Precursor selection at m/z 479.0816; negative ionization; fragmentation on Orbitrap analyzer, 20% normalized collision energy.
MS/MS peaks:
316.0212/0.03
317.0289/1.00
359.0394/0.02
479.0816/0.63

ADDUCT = [M-H]-
CANDIDATE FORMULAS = C21H20O13 (-3.2 ppm), C15H25Cl2F2N4O5P (-3.9 ppm), C28H18Cl2N4 (-4.1 ppm); 238 CHNOPSFCl formulas within 5 ppm
FORMULA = C21H20O13
NEUTRAL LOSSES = C6H10O5 (an anhydrohexose) to 317.0289
CLASS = Flavonoid glycosides
NP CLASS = Shikimates and Phenylpropanoids / Flavonoids / Flavonols
SMILES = c12c(O)c(O)c(OC3OC(CO)C(O)C(O)C3O)cc1oc(-c1ccc(O)c(O)c1)c(O)c2=O
NAME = Quercetagitrin
MAIN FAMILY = Asteraceae
